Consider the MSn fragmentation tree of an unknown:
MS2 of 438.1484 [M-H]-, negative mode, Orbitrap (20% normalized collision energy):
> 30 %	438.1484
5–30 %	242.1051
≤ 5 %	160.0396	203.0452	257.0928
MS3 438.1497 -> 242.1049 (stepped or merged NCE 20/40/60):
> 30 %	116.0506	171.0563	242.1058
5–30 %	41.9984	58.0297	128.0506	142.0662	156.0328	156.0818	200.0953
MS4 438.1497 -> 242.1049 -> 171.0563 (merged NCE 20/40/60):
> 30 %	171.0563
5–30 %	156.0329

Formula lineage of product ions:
C23H24N3O4S- -(C9H10NO2S)-> C14H14N2O2-
Molecular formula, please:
C23H25N3O4S
Write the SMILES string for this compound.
CCc1noc(NC(C)=O)c1-c1ccc(C)c(S(=O)(=O)N2CCCc3ccccc32)c1
Name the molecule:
N-{3-ETHYL-4-[4-METHYL-3-(1,2,3,4-TETRAHYDROQUINOLINE-1-SULFONYL)PHENYL]-1,2-OXAZOL-5-YL}ACETAMIDE
